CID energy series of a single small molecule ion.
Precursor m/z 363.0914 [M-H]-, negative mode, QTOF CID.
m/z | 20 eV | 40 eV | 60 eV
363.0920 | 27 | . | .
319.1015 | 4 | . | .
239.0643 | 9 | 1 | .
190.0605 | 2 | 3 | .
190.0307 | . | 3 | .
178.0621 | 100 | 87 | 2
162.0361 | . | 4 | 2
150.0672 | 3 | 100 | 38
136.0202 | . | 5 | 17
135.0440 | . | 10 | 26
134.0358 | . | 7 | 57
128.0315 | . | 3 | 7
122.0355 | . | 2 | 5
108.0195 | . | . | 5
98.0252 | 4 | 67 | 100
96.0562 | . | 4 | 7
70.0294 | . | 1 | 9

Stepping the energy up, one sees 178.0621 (C8H8N3O2-) lose its lead to 98.0252 (C4H4NO2-).
formula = C16H14F2N4O4
smiles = O=C(O)Cn1ccc(NC(=O)C2CC(=O)N(c3ccc(F)cc3F)C2)n1
